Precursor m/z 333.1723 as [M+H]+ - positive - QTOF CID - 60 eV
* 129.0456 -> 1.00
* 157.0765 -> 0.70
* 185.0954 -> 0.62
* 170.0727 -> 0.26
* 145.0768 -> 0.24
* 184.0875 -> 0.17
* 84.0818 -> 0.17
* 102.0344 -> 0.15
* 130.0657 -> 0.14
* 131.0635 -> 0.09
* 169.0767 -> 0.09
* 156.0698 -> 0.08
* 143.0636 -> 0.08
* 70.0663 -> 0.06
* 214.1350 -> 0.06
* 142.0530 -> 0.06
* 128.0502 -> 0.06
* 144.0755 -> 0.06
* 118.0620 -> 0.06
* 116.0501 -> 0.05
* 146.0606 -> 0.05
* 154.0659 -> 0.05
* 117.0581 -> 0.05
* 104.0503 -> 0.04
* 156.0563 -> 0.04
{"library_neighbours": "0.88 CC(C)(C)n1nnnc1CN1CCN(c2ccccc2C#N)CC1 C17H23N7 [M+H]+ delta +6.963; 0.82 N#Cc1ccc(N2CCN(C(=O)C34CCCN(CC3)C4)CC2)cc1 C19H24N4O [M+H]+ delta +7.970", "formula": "C20H20N4O", "smiles": "CC(c1nc2ccccc2o1)N1CCN(c2ccccc2C#N)CC1"}
